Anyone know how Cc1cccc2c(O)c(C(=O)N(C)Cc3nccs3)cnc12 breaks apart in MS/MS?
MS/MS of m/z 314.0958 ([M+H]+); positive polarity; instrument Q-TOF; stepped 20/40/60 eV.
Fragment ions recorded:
INTENSE, over 30%:
129.0488 [C5H9N2S+], 130.0658 [C9H8N+], 186.0557 [C11H8NO2+]
MODERATE, 5 to 30%:
77.0392 [C6H5+], 86.0064 [C3H4NS+], 103.0548, 142.0659 [C10H8N+], 158.0607 [C10H8NO+], 314.0964 [C16H16N3O2S+]
FAINT, up to 5%:
98.0066 [C4H4NS+], 128.0502 [C9H6N+], 131.0457
